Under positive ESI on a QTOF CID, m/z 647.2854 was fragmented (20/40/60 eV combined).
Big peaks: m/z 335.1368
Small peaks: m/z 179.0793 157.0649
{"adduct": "[2M+Na]+", "neutral_mass": "312.1474", "formula": "C18H20N2O3", "smiles": "O=C(CN1CCCCC1=O)NC(c1ccccc1)c1ccco1"}
